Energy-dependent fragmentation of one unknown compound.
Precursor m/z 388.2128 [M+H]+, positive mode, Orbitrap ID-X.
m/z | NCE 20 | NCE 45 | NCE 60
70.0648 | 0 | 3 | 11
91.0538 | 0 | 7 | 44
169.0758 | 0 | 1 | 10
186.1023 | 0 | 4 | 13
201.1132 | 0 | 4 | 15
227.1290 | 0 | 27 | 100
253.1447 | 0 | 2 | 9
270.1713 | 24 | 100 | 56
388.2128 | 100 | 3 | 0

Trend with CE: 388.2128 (C23H26N5O+) dominant early, 227.1290 (C13H15N4+) dominant late.
Formula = C23H25N5O
Smiles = Cc1ccc(Nc2ccc(N3CCN(C(=O)Cc4ccccc4)CC3)nn2)cc1
